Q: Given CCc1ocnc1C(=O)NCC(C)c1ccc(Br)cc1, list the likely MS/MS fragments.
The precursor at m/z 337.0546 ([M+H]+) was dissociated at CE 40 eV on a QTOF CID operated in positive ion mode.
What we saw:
Large (>30%): 124.040 [C6H6NO2+] / 168.965 [C7H6Br+] | Medium (5-30%): 117.070 [C9H9+] / 118.078 [C9H10+] | Small (<5%): 90.048
Collision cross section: 164.3
